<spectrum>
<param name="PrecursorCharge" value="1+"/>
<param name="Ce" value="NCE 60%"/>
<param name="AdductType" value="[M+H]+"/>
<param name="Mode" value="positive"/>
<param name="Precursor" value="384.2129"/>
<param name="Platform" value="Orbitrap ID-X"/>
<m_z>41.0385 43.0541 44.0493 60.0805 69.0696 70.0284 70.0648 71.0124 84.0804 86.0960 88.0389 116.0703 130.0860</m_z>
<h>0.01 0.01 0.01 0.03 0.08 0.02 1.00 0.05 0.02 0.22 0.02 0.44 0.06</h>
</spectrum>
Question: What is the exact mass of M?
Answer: 383.2056
Question: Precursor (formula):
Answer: C18H30N3O6+
Question: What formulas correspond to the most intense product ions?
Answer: 130.0860 C6H12NO2+, 116.0703 C5H10NO2+, 86.0960 C5H12N+, 71.0124 C3H3O2+, 70.0648 C4H8N+, 69.0696 C5H9+, 60.0805 C3H10N+
Question: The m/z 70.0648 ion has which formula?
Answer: C4H8N+
Question: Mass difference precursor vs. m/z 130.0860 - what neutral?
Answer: C12H18N2O4
Question: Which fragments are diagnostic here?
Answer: 86.0960 = leucine/isoleucine immonium, 70.0648 = pyrrolinium (proline/pyrrolidine immonium)
Question: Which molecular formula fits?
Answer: C18H29N3O6
Question: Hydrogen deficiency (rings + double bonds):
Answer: 6
Question: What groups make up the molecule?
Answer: carboxylic acid, amide, pyrrolidine, epoxide
Question: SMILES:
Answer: CCCNC(=O)C1OC1C(=O)NC(C(=O)N1CCCC1C(=O)O)C(C)CC
